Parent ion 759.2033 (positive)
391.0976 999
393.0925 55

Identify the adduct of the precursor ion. [2M+Na]+. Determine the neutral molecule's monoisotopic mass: 368.1074. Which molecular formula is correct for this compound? C16H21ClN4O2S. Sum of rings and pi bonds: 8. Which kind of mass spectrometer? Bruker timsTOF Pro 2. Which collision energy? 40 eV. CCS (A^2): 262.1.
